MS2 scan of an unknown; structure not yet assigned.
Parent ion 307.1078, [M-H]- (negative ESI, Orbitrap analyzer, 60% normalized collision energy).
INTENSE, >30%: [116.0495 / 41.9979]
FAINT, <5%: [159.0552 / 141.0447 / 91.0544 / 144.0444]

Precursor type [M-H]-; M(neutral) = 307.1078 + 1.0073 = 308.1151 Da.
We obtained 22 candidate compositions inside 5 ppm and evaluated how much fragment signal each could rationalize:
C12H17N6O2P +0.1 ppm, 100%
C13H17ClN6O -0.5 ppm, 100%
C18H16N2O3 -3.3 ppm, 100%
Tie-break: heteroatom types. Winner C18H16N2O3 (-3.3 ppm, RDBE 12); runner-up C12H17N6O2P needs more element kinds.
Which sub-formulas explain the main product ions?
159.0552 C9H7N2O-, loss of C9H8O2
141.0447 C9H5N2-, loss of C9H10O3
116.0495 C8H6N-, loss of C10H9NO3
41.9979 CNO-, loss of C17H15NO2; cyanate
Structural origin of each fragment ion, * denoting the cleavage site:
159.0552 *NC(=O)c1cc2ccccc2[nH]1
116.0495 *c1cc2ccccc2[nH]1
Match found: C18H16N2O3 / O=C(NC(Cc1ccccc1)C(=O)O)c1cc2ccccc2[nH]1
